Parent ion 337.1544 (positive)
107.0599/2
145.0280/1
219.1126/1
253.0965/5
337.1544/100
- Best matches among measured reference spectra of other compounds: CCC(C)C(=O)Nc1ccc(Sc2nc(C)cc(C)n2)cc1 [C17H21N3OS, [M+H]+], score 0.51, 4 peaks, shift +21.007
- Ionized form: [M+H]+
- Candidate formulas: C20H20N2O3 (-0.8 ppm), C13H20N8OS (-2.8 ppm), C13H26ClN4O2P (-3.2 ppm), C17H21FN2O4 (-4.2 ppm), C20H23ClF2 (+4.4 ppm); 26 CHNOPSFCl formulas within 5 ppm
- Suggest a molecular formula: C20H20N2O3
- Precursor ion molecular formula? C20H21N2O3+
- Main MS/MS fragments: 253.0965 C15H13N2O2+
- Which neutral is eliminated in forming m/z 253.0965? C5H8O
- Which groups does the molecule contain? amide, benzene ring, furan
- Deduced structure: CC(C)CC(=O)Nc1ccc(NC(=O)c2cc3ccccc3o2)cc1
- Instrument: Orbitrap ID-X
- Which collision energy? NCE 20
